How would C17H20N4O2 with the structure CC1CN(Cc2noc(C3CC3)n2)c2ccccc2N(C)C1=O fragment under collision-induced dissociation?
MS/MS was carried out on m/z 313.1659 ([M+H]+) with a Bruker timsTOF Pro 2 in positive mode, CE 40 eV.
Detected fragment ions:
major: 133.077 [C8H9N2+] 172.088 [C10H10N3+] 189.114 [C10H13N4+] 239.130 [C14H15N4+]
moderate: 145.077 [C9H9N2+] 227.130 [C13H15N4+] 257.140 [C14H17N4O+]
CCS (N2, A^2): 173.9
